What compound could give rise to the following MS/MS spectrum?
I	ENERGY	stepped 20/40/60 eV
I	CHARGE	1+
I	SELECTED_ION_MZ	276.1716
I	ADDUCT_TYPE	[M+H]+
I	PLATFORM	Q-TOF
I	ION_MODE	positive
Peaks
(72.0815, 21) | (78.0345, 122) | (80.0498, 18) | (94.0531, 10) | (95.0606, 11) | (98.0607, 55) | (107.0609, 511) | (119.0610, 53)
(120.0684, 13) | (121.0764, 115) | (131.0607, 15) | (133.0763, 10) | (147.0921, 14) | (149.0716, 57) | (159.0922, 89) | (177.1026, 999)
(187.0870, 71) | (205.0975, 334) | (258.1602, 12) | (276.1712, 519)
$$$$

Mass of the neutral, [M+H]+ basis: 276.1716 - 1.0073 = 275.1643 Da
Only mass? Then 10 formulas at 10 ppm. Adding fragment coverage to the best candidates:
C8H21N9S +0.9 ppm, 46%
C15H21N3O2 +3.4 ppm, 100%
C10H22ClN7 +6.5 ppm, 60%
C8H18FN9O +9.0 ppm, 95%
C10H19F2N7 -9.7 ppm, 32%
Fragment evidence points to C15H21N3O2; deviation +3.4 ppm, 7 rings plus double bonds.
Consistent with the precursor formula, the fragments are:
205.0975 C11H13N2O2+, loss of pyrrolidine (C4H9N)
177.1026 C10H13N2O+, loss of C5H9NO
121.0764 C7H9N2+, loss of C8H13NO2
107.0609 C6H7N2+, loss of C9H15NO2
78.0345 C5H4N+, loss of C10H18N2O2
Structural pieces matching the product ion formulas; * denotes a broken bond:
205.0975 *C(=O)C1(O)CCCN(c2ccccn2)C1
177.1026 *C1(O)CCCN(c2ccccn2)C1
78.0345 *c1ccccn1
Which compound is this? 1-(pyridin-2-yl)-3-(pyrrolidine-1-carbonyl)piperidin-3-ol, C15H21N3O2, SMILES O=C(N1CCCC1)C1(O)CCCN(c2ccccn2)C1.
